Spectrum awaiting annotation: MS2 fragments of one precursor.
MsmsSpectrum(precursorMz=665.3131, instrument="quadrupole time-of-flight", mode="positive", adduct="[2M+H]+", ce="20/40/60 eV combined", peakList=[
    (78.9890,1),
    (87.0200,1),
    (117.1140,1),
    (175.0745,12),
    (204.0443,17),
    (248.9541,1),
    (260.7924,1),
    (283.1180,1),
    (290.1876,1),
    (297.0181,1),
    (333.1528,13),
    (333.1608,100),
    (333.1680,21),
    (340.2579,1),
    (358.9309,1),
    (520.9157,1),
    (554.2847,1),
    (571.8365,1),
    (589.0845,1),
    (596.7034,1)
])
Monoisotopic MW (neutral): 332.1525
Which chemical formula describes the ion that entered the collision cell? C42H41N4O4+
What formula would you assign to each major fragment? 333.1608 C21H21N2O2+; 175.0745 C11H11O2+
Note: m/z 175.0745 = C11H11O2+
Which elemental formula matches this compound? C21H20N2O2
Unsaturation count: 13
Can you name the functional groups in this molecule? amide, nitrile, benzene ring
Elucidated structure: CC1(C)COc2c(C(=O)NC3(c4cccc(C#N)c4)CC3)cccc21
Substance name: N-[1-(3-cyanophenyl)cyclopropyl]-3,3-dimethyl-2,3-dihydro-1-benzofuran-7-carboxamide
